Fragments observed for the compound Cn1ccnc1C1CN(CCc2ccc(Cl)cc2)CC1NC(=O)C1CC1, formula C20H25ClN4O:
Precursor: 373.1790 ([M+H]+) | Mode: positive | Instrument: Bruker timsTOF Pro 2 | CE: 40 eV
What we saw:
30-100%: 121.076
5-30%: 305.154; 288.126; 206.129; 139.031; 135.092; 109.077
